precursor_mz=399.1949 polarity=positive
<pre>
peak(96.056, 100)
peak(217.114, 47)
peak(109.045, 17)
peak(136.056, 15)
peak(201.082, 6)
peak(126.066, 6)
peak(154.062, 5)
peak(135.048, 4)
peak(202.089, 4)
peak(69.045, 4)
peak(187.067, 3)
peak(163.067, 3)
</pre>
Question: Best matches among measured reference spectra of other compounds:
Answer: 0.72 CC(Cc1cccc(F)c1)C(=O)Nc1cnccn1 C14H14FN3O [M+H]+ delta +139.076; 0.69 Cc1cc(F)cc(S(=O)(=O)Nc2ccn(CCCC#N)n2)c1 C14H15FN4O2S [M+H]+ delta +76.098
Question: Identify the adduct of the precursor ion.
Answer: [M+H]+
Question: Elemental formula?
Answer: C20H23FN6O2
Question: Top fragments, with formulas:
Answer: 217.114 C13H14FN2+, 201.082 C12H10FN2+, 126.066 C5H8N3O+, 109.045 C7H6F+, 96.056 C4H6N3+
Question: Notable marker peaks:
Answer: 109.045 = fluorobenzyl
Question: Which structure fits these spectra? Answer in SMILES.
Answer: Cn1cnnc1COCC(=O)N1CC(C)(C)C1c1nccn1-c1cccc(F)c1
Question: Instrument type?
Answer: Bruker timsTOF Pro 2
Question: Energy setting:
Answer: 60 eV
Question: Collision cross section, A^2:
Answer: 187.3
